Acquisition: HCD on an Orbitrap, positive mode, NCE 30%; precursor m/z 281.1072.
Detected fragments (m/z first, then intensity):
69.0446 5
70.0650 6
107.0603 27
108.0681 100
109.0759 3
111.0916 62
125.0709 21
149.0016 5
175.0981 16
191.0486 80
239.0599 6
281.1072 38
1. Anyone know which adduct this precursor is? [M+H]+
2. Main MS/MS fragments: 111.0916 C6H11N2+; 108.0681 C6H8N2+; 107.0603 C6H7N2+
3. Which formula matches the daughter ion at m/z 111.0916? C6H11N2+
4. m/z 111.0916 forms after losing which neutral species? C6H6N2O2S
5. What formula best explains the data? C12H16N4O2S
6. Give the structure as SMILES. CC(C)n1cnc(S(=O)(=O)N(C)c2cccnc2)c1
